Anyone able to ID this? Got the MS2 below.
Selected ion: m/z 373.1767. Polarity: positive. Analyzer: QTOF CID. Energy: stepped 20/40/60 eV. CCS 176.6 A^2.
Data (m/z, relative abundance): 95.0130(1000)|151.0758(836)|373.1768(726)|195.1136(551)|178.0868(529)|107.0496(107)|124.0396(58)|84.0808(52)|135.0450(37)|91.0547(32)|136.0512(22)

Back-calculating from [M+H]+, 373.1767 - 1.0073 yields a neutral mass of 372.1694 Da.
Candidates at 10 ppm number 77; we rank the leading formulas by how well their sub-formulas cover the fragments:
C13H24N8O3S +0.6 ppm, 100%
C15H25ClN6O3 +4.7 ppm, 100%
C18H21FN6O2 -4.2 ppm, 99%
C17H25FN2O6 -0.6 ppm, 98%
C20H24N2O5 +2.4 ppm, 98%
Candidate C20H24N2O5 preferred (+2.4 ppm, RDBE 10); candidates such as C13H24N8O3S achieve the same coverage only with more heteroatom kinds.
Consistent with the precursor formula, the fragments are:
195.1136 C10H15N2O2+, loss of C10H10O3
178.0868 C10H12NO2+, loss of C10H13NO3
151.0758 C9H11O2+, loss of C11H14N2O3
124.0396 C6H6NO2+, loss of C14H19NO3
107.0496 C7H7O+, loss of C13H18N2O4; hydroxybenzyl
95.0130 C5H3O2+, loss of C15H22N2O3
84.0808 C5H10N+, loss of C15H15NO5; tetrahydropyridinium (piperidine type)
Putative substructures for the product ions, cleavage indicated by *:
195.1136 *NC1CCN(C(=O)c2ccoc2)CC1
178.0868 *C1CCN(C(=O)c2ccoc2)CC1
151.0758 *Cc1ccc(OC)c(OC)c1
95.0130 *C(=O)c1ccoc1
So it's COc1ccc(CC(=O)NC2CCN(C(=O)c3ccoc3)CC2)cc1OC, which fits C20H24N2O5.
